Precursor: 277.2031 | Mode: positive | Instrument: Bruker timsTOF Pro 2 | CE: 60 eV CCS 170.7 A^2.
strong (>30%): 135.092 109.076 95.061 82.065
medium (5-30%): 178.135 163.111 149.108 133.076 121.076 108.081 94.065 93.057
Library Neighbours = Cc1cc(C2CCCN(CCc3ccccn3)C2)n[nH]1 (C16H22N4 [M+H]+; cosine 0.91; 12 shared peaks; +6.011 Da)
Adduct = [M+H]+
Candidate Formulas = C15H24N4O (+2.9 ppm), C13H29N2O2P (-3.0 ppm), C14H29ClN2O (-3.7 ppm), C15H32S2 (+4.6 ppm), C8H21FN10 (+8.5 ppm); 8 CHNOPSFCl formulas within 10 ppm
Formula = C15H24N4O
Fragments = 178.135 C10H16N3+; 149.108 C9H13N2+; 135.092 C8H11N2+; 121.076 C7H9N2+; 109.076 C6H9N2+; 95.061 C5H7N2+; 94.065 C6H8N+; 82.065 C5H8N+
Smiles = Cc1cc(C2CCCN(CC(=O)NCC3CC3)C2)n[nH]1
